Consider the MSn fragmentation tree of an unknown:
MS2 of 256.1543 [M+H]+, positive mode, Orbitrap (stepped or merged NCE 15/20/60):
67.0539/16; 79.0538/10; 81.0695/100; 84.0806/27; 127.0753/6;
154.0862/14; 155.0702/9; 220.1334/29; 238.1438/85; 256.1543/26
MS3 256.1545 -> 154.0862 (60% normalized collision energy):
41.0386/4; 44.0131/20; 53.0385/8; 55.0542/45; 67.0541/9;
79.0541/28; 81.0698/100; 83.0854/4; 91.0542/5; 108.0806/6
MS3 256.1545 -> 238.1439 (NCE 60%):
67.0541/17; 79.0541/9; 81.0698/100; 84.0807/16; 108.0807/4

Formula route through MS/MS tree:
C13H22NO4+ -(C5H10O2)-> C8H12NO2+
C13H22NO4+ -(H2O)-> C13H20NO3+
{"formula": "C13H21NO4", "smiles": "O=C(O)C1CCCC(C(=O)NCC2(CO)CC2)C1"}
